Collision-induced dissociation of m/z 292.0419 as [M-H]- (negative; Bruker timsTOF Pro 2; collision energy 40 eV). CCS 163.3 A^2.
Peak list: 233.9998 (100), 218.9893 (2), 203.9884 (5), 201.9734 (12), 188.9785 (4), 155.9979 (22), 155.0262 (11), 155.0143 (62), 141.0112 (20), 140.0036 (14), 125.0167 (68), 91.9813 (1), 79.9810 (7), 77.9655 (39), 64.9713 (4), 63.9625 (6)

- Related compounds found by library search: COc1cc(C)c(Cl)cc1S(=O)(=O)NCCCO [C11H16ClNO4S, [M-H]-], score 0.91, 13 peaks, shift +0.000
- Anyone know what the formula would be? C11H16ClNO4S
- What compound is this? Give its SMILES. COc1cc(C)c(Cl)cc1S(=O)(=O)NCC(C)O
